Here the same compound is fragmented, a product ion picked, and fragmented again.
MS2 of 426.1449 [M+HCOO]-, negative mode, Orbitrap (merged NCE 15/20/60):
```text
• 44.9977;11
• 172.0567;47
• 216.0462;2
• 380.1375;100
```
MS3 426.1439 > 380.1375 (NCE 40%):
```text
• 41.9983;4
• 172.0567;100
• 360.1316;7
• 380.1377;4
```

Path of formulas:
C20H20F4N3O3- -(CH2O2)-> C19H18F4N3O-
Formula: C19H19F4N3O
Smiles: O=C(NC1CCN(CC(F)(F)F)CC1)c1ccc(-c2cccc(F)c2)nc1
